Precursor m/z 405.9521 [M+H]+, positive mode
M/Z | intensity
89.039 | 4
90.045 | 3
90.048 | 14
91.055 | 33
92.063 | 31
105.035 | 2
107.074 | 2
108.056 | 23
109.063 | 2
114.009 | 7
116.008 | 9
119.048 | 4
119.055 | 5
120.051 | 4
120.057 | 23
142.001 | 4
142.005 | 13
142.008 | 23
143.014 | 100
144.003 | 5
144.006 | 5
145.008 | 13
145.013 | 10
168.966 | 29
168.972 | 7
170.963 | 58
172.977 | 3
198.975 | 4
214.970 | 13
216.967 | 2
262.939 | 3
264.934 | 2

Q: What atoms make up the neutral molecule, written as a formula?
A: C14H13BrClNO4S
Q: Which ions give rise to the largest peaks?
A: 142.005 C6H5ClNO+, 119.048 C8H7O+, 114.009 C5H5ClN+, 92.063 C7H8+, 91.055 C7H7+
Q: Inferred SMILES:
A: COc1cc(C)c(Br)cc1S(=O)(=O)Nc1cc(Cl)ccc1O
Q: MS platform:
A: Bruker timsTOF Pro 2
Q: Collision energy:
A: 40 eV
Q: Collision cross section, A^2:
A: 182.6
